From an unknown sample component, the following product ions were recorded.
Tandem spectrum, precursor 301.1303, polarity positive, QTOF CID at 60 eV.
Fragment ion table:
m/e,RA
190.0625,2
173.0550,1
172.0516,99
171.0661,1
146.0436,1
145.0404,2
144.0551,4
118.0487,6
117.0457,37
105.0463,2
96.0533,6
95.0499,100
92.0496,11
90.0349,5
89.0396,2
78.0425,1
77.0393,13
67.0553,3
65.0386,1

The [M+H]+ assignment implies a neutral mass of 301.1303 - 1.0073 = 300.1230 Da.
Q: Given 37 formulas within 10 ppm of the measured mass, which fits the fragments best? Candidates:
C12H17FN4O4 -1.2 ppm, 96%
C15H16N4O3 +2.6 ppm, 97%
C13H21N2O4P -2.9 ppm, 97%
C14H21ClN2O3 -3.5 ppm, 95%
C9H17N8O2P +6.0 ppm, 97%
Fragment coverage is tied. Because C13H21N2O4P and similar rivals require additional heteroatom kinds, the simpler C15H16N4O3 is chosen (+2.6 ppm; RDBE 10).
The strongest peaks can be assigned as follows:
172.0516 C9H6N3O+, loss of C6H11NO2
144.0551 C8H6N3+, loss of C7H11NO3
95.0499 C6H7O+, loss of C9H10N4O2
92.0496 C6H6N+, loss of C9H11N3O3
90.0349 C6H4N+, loss of C9H13N3O3
77.0393 C6H5+, loss of C9H12N4O3; phenyl
67.0553 C5H7+, loss of C10H10N4O3
The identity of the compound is O=C(NC1CCCC1C(=O)O)c1ncn(-c2ccccc2)n1, formula C15H16N4O3.
